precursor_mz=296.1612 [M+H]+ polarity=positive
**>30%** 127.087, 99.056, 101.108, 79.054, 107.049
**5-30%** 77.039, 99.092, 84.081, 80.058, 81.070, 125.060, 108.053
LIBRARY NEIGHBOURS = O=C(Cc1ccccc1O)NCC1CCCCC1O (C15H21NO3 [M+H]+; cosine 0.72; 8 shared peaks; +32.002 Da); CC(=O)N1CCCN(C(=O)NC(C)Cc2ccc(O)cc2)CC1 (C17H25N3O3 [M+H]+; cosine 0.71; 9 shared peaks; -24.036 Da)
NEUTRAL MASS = 295.1532
CANDIDATE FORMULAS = C15H17N7 (-2.1 ppm), C14H21N3O4 (+2.4 ppm), C12H23F2N3OS (+3.2 ppm); 20 CHNOPSFCl formulas within 10 ppm
FORMULA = C14H21N3O4
FRAGMENTS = 127.087 C6H11N2O+; 107.049 C7H7O+; 101.108 C5H13N2+; 99.092 C5H11N2+; 99.056 C4H7N2O+; 84.081 C5H10N+; 79.054 C6H7+; 77.039 C6H5+
GROUPS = carboxylic acid; amide; urea
SMILES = NC(=O)N1CCCN(C(=O)C2(C(=O)O)CC=CCC2)CC1
INSTRUMENT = Bruker timsTOF Pro 2
COLLISION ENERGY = 40 eV
CCS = 160.3
